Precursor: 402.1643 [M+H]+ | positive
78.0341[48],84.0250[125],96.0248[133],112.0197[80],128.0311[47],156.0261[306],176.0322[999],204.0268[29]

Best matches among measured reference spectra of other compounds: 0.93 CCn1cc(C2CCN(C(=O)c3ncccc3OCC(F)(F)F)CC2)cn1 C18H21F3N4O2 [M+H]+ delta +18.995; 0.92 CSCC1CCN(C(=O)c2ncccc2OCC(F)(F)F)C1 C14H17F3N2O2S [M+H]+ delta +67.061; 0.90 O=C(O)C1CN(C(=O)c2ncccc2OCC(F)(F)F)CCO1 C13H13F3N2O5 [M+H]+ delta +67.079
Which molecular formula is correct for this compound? C18H22F3N3O4
Can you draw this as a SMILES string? CC1CN(C(=O)c2ncccc2OCC(F)(F)F)CC1C(=O)N1CCOCC1
Which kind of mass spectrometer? Bruker timsTOF Pro 2
CE: 60 eV
Collision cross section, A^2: 188.4
